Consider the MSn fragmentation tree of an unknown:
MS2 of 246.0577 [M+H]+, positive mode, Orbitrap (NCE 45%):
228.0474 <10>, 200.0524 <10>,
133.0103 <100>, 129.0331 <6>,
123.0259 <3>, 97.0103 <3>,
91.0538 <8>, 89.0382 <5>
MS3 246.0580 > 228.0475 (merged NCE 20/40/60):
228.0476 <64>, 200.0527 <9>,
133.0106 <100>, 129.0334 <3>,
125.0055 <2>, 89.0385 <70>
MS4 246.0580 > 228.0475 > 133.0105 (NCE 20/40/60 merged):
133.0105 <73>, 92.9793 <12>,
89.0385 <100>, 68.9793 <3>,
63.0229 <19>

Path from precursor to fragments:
C13H12NO2S+ -(H2O)-> C13H10NOS+
{"formula": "C13H11NO2S", "smiles": "O=C(O)c1sc(C2CC2)nc1-c1ccccc1", "name": "2-cyclopropyl-4-phenyl-1,3-thiazole-5-carboxylic acid"}
